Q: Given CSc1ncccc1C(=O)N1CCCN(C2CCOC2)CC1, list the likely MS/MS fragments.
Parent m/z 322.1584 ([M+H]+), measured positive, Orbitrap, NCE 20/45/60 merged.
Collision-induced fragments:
Peak m/z,height
80.0492,0.05
96.0441,0.21
97.0104,0.03
124.0213,0.29
151.0324,0.03
152.0164,1.00
209.0744,0.15
274.1552,0.03
279.1163,0.02
322.1582,0.91
